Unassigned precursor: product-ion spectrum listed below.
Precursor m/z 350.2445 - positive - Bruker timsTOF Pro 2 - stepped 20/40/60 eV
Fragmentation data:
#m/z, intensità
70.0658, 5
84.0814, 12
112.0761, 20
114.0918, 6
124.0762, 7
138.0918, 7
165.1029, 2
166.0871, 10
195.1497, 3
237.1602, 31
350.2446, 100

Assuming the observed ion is [M+H]+, M is 350.2445 - 1.0073 = 349.2372 Da.
How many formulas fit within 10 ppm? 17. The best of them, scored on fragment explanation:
C19H31N3O3 +2.0 ppm, 100%
C14H32ClN7O +4.4 ppm, 82%
C13H32N7O2P +4.9 ppm, 88%
C12H28FN9O2 +6.4 ppm, 88%
C15H27N9O +9.6 ppm, 90%
Peak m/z 166.0871 is consistent with C9H12NO2+, a subformula of C19H31N3O3 but not of C15H27N9O.
Since C19H31N3O3 explains more fragment intensity than any rival, it was chosen (+2.0 ppm, RDBE 6).
The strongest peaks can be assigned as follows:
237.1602 C13H21N2O2+, loss of C6H11NO
166.0871 C9H12NO2+, loss of C10H20N2O
138.0918 C8H12NO+, loss of C11H20N2O2
112.0761 C6H10NO+, loss of C13H22N2O2
84.0814 C5H10N+, loss of C14H22N2O3; tetrahydropyridinium (piperidine type)
Substructure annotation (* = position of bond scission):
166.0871 *C(=O)C1CN(C2CCOCC2)C1
138.0918 *C1CN(C2CCOCC2)C1
84.0814 *C1CCCN(*)C1
Hit: N-(cyclopropylmethyl)-1-[1-(oxan-4-yl)azetidine-3-carbonyl]piperidine-3-carboxamide, C19H31N3O3, O=C(NCC1CC1)C1CCCN(C(=O)C2CN(C3CCOCC3)C2)C1
